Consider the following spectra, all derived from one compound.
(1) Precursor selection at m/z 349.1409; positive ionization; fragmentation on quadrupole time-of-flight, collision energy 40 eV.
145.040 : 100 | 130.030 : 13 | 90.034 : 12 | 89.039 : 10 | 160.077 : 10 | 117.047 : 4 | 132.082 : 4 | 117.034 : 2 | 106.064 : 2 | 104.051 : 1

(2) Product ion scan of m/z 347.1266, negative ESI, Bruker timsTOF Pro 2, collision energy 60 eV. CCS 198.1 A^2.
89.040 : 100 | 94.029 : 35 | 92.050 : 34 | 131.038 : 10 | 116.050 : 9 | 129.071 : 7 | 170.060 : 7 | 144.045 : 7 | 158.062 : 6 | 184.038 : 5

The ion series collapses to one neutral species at 348.1336 from 349.1409 as [M+H]+, 348.1339 from 347.1266 as [M-H]-.
Which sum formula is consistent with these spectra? C18H16N6O2. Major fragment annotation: from the [M+H]+ precursor, 160.077 C10H10NO+; 145.040 C8H5N2O+; 130.030 C8H4NO+; 90.034 C6H4N+; 89.039 C7H5+. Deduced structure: O=C(NC1CCN(c2ccccc2)C1=O)c1ccc(-c2nnn[nH]2)cc1. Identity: N-(2-oxo-1-phenylpyrrolidin-3-yl)-4-(1H-1,2,3,4-tetrazol-5-yl)benzamide.
